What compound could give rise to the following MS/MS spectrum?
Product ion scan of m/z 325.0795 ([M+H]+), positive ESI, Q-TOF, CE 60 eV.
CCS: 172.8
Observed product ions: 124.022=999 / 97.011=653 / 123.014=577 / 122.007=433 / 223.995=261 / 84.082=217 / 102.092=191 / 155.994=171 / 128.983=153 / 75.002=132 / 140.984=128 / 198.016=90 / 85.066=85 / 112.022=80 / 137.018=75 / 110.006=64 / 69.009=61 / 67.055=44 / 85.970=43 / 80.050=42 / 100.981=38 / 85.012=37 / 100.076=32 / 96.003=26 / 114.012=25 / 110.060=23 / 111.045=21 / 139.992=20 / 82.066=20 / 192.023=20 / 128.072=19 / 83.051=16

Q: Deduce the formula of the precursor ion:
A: C13H17N4O2S2+
Q: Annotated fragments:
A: 223.995 C8H6N3OS2+, 198.016 C7H8N3S2+, 102.092 C5H12NO+, 97.011 C5H5S+, 84.082 C5H10N+
Q: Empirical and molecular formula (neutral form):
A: C13H16N4O2S2
Q: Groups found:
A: alcohol; urea; pyrrolidine; thiophene
Q: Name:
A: 2-(hydroxymethyl)-N-[3-(3-methylthiophen-2-yl)-1,2,4-thiadiazol-5-yl]pyrrolidine-1-carboxamide
Q: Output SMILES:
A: Cc1ccsc1-c1nsc(NC(=O)N2CCCC2CO)n1
